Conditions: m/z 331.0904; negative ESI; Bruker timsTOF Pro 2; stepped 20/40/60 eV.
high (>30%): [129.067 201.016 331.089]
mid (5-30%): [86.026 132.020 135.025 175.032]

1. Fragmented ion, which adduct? [M-H]-
2. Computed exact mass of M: 332.0984
3. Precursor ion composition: C14H14F3N2O4-
4. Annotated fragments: 132.020 C6H3F3-; 129.067 C5H9N2O2-; 86.026 C3H4NO2-
5. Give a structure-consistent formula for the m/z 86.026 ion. C3H4NO2-
6. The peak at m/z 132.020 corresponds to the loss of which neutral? C8H11N2O4
7. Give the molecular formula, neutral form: C14H15F3N2O4
8. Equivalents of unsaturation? 7
9. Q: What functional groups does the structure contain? amide, benzene ring, morpholine, trifluoromethyl
10. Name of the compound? 4-{2-[4-(trifluoromethoxy)phenyl]acetyl}morpholine-2-carboxamide
11. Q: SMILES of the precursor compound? NC(=O)C1CN(C(=O)Cc2ccc(OC(F)(F)F)cc2)CCO1
